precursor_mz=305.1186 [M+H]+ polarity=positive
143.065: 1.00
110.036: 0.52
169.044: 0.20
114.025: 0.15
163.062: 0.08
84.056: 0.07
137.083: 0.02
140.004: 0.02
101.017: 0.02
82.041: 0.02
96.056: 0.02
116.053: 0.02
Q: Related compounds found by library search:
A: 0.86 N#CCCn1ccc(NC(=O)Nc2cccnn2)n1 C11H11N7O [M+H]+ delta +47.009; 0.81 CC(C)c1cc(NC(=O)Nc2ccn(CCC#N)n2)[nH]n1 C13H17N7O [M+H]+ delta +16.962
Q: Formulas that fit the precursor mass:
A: C13H16N6OS (+2.3 ppm), C11H21N4O2PS (-3.2 ppm), C12H17F5O3 (+5.1 ppm), C10H22F2N2O2S2 (+7.4 ppm), C17H18ClFN2 (-9.6 ppm); 49 CHNOPSFCl formulas within 10 ppm
Q: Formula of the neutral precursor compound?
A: C13H16N6OS
Q: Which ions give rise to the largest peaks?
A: 169.044 C7H9N2OS+; 143.065 C6H11N2S+; 110.036 C4H4N3O+
Q: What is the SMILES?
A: CCCc1csc(NC(=O)Nc2ccn(CCC#N)n2)n1
Q: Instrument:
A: Bruker timsTOF Pro 2
Q: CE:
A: 40 eV
Q: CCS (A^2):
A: 166.8
